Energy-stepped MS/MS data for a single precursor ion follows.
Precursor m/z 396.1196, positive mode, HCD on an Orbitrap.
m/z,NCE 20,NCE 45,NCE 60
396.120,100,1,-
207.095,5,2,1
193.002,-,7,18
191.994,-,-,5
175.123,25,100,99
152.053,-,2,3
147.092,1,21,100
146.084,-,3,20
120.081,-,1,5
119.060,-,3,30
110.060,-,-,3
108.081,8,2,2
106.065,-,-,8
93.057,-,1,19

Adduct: [M]+
Fragments: 93.057 C6H7N+
Formula: C21H22N3OS2+
Smiles: n1(CC)c(=Cc2cccc[n+]2CC)sc(=C2Sc3ccccc3N2C)c1=O
